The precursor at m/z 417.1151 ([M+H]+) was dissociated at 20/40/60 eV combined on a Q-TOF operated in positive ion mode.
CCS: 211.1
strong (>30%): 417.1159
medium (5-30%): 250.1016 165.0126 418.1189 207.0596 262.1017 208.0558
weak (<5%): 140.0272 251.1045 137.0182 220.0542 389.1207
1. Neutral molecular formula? C20H21ClN4O2S
2. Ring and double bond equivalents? 12
3. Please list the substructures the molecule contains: amide, lactam, benzene ring, thiophene, pyrazole, aryl chloride
4. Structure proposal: CC(C)c1nn(C)c2sc(C(=O)NC3CCN(c4ccccc4Cl)C3=O)cc12
